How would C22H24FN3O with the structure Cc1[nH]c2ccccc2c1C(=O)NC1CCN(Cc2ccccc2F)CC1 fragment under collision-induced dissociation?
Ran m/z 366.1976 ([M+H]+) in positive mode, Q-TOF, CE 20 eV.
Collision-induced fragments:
strong (>30%): 158.0607 [C10H8NO+] 209.1454 [C12H18FN2+] 366.1982 [C22H25FN3O+]
medium (5-30%): 192.1190 [C12H15FN+]
weak (<5%): 235.1253 [C13H16FN2O+]
CCS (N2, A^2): 186.7
